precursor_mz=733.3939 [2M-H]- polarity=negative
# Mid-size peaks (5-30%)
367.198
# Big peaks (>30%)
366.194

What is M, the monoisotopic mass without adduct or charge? 367.2008. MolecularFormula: C20H25N5O2. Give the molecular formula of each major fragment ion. 366.194 C20H24N5O2-. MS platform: Bruker timsTOF Pro 2. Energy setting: 40 eV. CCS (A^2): 282.2.
